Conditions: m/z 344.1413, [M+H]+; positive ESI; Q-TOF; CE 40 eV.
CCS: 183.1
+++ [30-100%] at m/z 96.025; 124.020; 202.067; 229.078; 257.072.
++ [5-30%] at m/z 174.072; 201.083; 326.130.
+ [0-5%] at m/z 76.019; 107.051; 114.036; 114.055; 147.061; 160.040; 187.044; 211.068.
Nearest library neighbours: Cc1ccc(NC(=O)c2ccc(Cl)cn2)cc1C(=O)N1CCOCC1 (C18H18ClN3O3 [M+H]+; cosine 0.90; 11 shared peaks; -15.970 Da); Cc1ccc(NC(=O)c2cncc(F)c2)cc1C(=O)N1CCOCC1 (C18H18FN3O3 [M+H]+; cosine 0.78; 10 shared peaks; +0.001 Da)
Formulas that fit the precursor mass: C18H18FN3O3 (+2.3 ppm), C18H18F5N (-5.6 ppm), C26H17N (-6.1 ppm), C13H18F5N3O2 (+6.1 ppm), C17H26ClNO2S (-9.5 ppm); 59 CHNOPSFCl formulas within 10 ppm
Suggest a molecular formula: C18H18FN3O3
Rings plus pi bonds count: 11
Which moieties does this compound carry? amide, benzene ring, pyridine, morpholine, aryl fluoride
Structural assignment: c1(NC(=O)c2ccc(F)cn2)ccc(C)c(C(=O)N2CCOCC2)c1
Compound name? 5-fluoro-N-[4-methyl-3-(morpholine-4-carbonyl)phenyl]pyridine-2-carboxamide
